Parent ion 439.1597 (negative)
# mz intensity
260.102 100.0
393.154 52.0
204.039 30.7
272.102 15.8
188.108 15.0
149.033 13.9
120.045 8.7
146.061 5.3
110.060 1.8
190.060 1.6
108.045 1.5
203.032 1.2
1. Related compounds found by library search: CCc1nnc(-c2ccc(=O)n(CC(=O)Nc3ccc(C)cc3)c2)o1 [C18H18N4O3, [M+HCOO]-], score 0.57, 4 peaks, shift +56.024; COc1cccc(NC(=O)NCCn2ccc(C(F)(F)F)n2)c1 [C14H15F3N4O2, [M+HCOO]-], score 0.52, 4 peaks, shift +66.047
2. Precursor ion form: [M+HCOO]-
3. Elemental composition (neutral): C19H21F3N4O2
4. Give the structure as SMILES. Cn1cc(CNC(=O)C2CCCN(C(=O)c3ccccc3)C2)c(C(F)(F)F)n1
5. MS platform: Bruker timsTOF Pro 2
6. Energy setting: 40 eV
7. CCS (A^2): 198.8
